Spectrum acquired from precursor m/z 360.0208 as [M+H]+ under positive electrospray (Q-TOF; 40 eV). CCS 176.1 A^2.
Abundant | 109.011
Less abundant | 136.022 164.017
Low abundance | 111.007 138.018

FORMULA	C16H10ClN3O3S
RDBE	13
SMILES	O=c1onc(-c2ccccc2Cl)n1Cc1coc(-c2cccs2)n1
